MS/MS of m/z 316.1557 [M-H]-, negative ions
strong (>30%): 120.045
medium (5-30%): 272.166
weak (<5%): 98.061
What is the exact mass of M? 317.1627. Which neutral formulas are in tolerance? C18H23NO4 (+0.8 ppm), C13H26F3NO2S (-2.1 ppm), C8H24FN7O3S (-4.9 ppm); 27 CHNOPSFCl formulas within 10 ppm. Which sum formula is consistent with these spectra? C18H23NO4. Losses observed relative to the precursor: CO2 (carbon dioxide) to 272.166. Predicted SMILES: O=C(O)c1cccc(C(=O)N2CCC(OC3CCCC3)CC2)c1. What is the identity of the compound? 3-[4-(cyclopentyloxy)piperidine-1-carbonyl]benzoic acid. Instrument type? Bruker timsTOF Pro 2. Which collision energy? 40 eV. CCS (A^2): 192.5.
